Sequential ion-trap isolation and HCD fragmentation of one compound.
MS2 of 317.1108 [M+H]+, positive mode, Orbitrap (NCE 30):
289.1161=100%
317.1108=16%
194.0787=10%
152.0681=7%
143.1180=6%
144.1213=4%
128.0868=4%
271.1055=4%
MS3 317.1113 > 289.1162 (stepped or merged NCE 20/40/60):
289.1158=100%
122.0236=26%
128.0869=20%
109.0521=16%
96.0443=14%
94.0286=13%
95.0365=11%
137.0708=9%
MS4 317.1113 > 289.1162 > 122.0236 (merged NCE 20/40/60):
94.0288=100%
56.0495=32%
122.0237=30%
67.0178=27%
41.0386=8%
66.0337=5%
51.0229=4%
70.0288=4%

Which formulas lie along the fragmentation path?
C14H16F3N2O3+ -(CO)-> C13H16F3N2O2+ -(C7H12F3N)-> C6H4NO2+
{"formula": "C14H15F3N2O3", "smiles": "CC1(C)C(C(F)(F)F)CCN1C(=O)c1ccnc(C(=O)O)c1"}
